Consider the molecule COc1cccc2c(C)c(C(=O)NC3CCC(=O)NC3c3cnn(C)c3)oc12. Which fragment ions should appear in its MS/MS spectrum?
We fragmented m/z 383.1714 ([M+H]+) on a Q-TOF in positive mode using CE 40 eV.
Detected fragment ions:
95.0608   10 = C5H7N2+; 103.0549   4 = C8H7+; 109.0405   2 = C5H5N2O+; 124.0875   11 = C6H10N3+; 133.0654   6 = C9H9O+; 133.0764   3 = C8H9N2+; 136.0874   6 = C7H10N3+; 137.0714   3 = C7H9N2O+; 150.1035   11 = C8H12N3+; 161.0663   7; 162.0651   2; 176.0832   2 = C9H10N3O+; 177.1141   5 = C9H13N4+; 178.0980   47 = C9H12N3O+; 189.0553   100 = C11H9O3+; 204.0769   2 = C10H10N3O2+; 206.0803   7
CCS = 197.1
